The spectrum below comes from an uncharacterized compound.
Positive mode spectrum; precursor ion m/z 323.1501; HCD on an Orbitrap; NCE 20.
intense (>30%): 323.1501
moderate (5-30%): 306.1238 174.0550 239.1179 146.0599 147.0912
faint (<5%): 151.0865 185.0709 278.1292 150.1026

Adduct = [M+H]+
Neutral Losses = H3N (ammonia) to 306.1238
Formula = C18H18N4O2
Rdbe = 12
Smiles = Nc1cc(C2CCN(C(=O)c3nccc4ccccc34)CC2)no1
Name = 3-[1-(ISOQUINOLINE-1-CARBONYL)PIPERIDIN-4-YL]-1,2-OXAZOL-5-AMINE
